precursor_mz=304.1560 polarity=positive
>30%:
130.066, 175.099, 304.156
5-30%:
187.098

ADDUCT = [M+H]+
FORMULA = C18H17N5
SMILES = Cn1cnnc1-c1cccc(NCc2cccc3cc[nH]c23)c1
INSTRUMENT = Bruker timsTOF Pro 2
COLLISION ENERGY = 20 eV
CCS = 167.8
